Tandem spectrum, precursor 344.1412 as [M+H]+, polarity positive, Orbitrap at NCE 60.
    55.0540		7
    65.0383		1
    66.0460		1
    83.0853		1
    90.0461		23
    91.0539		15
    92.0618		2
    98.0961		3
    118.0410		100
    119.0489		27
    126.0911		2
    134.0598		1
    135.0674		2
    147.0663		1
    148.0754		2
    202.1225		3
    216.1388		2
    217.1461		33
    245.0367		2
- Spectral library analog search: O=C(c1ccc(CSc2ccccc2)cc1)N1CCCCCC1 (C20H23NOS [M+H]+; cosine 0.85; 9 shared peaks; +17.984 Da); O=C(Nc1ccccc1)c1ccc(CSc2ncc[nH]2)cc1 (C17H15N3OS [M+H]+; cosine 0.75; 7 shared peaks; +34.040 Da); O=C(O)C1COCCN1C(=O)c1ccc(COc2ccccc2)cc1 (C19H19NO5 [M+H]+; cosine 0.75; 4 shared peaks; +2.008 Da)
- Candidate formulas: C20H22ClNO2 (0.0 ppm), C19H22NO3P (+0.6 ppm), C13H22ClN7S (-1.9 ppm), C18H18FN3O3 (+2.1 ppm), C10H25N5O4S2 (-2.5 ppm); 29 CHNOPSFCl formulas within 5 ppm
- What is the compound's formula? C20H22ClNO2
- formula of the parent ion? C20H23ClNO2+
- Assigned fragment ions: 217.1461 C14H19NO+; 119.0489 C8H7O+; 98.0961 C6H12N+; 91.0539 C7H7+; 90.0461 C7H6+; 55.0540 C4H7+
- Tentative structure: C1CCCN(C(=O)c2cccc(COc3ccccc3Cl)c2)C1C
